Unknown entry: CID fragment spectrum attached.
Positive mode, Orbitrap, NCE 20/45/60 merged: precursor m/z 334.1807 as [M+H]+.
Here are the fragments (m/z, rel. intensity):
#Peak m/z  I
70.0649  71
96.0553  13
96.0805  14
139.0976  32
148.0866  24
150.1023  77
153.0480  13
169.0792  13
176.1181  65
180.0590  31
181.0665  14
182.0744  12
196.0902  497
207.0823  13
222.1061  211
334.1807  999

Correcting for [M+H]+, the parent compound comes out at 334.1807 - 1.0073 = 333.1734 Da.
Entry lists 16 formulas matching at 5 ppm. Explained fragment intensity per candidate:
C15H23N7S -0.4 ppm, 100%
C14H25ClFN5O +0.8 ppm, 92%
C13H25FN5O2P +1.3 ppm, 99%
C12H24FN7OS -3.9 ppm, 100%
Rather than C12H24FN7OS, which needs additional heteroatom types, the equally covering C15H23N7S is selected (-0.4 ppm, RDBE 8).
Taking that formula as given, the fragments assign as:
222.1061 C11H16N3S+, loss of C4H8N4
196.0902 C9H14N3S+, loss of C6H10N4
176.1181 C10H14N3+, loss of C5H10N4S
150.1023 C8H12N3+, loss of C7H12N4S
70.0649 C4H8N+, loss of C11H16N6S
We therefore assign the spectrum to CCc1cc(N2CCN(CCn3nccn3)CC2)nc(SC)n1, a compound of formula C15H23N7S.
